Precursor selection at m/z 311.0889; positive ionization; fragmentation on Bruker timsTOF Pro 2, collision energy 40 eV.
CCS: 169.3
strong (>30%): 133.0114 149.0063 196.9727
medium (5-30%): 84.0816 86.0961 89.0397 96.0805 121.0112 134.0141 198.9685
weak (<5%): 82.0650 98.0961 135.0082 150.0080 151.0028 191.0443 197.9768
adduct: [M+H]+
candidate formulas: C14H18N2O2S2 (+2.1 ppm), C9H19ClF3N2O2P (-2.8 ppm), C13H20ClFO3S (+3.4 ppm), C15H19O3PS (+7.6 ppm), C6H17ClF2N6O2S (+8.4 ppm); 65 CHNOPSFCl formulas within 10 ppm
formula: C14H18N2O2S2
smiles: CN(C)CC1CN(S(=O)(=O)c2csc3ccccc23)C1
